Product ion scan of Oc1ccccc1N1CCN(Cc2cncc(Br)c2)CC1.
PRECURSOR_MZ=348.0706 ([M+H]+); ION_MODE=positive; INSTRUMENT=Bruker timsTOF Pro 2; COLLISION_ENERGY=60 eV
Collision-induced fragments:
90.0350 4 C6H4N+
91.0423 5 C6H5N+
92.0496 3 C6H6N+
93.0578 7 C6H7N+
107.0494 12 C7H7O+
108.0813 11 C7H10N+
120.0449 14 C7H6NO+
122.0613 5 C7H8NO+
134.0605 10 C8H8NO+
136.0761 100 C8H10NO+
142.9495 6
148.0763 4 C9H10NO+
169.9604 10 C6H5BrN+
170.9684 5 C6H6BrN+
171.9757 11 C6H7BrN+
CCS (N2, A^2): 179.8
